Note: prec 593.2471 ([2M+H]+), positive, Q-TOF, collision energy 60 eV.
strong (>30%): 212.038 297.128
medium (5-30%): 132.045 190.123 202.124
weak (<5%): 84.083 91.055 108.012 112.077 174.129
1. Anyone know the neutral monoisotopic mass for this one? 296.1195
2. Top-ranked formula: C14H20N2O3S
3. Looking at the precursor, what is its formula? C28H41N4O6S2+
4. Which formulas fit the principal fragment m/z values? 212.038 C9H10NO3S+, 202.124 C13H16NO+, 132.045 C8H6NO+
5. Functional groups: amide; sulfonamide; benzene ring; piperidine
6. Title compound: N-{[4-(piperidine-1-carbonyl)phenyl]methyl}methanesulfonamide
7. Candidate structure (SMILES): c1(CNS(C)(=O)=O)ccc(C(=O)N2CCCCC2)cc1
